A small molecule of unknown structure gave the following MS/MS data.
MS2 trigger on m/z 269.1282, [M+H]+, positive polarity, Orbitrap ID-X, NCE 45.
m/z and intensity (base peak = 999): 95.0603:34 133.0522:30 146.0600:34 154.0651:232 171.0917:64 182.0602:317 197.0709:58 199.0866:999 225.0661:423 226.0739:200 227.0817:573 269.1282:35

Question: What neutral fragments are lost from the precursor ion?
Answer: C3H6 (propene) to 227.0817
Question: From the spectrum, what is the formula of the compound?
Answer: C16H16N2O2
Question: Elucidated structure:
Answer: CC(C)Oc1ccccc1-c1cnc2c(c1)CC(=O)N2
